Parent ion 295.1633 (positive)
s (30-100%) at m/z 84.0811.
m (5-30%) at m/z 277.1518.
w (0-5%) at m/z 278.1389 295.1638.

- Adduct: [M+H]+
- Formula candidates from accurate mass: C13H21F3N2O2 (+1.7 ppm), C16H23FN2S (-2.0 ppm), C10H23ClN6O2 (-3.7 ppm), C13H27ClN2OS (+9.4 ppm), C12H27N2O2PS (+10.0 ppm); 20 CHNOPSFCl formulas within 10 ppm
- Give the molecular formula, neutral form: C13H21F3N2O2
- Annotated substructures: alcohol; urea; trifluoromethyl
- Common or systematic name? 1-(1-cyclopentyl-2,2,2-trifluoroethyl)-3-[(1r,3s)-3-hydroxy-3-methylcyclobutyl]urea
- Elucidated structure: CC1(O)CC(NC(=O)NC(C2CCCC2)C(F)(F)F)C1
- Instrument: Bruker timsTOF Pro 2
- Collision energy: 20 eV
- CCS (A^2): 166.2
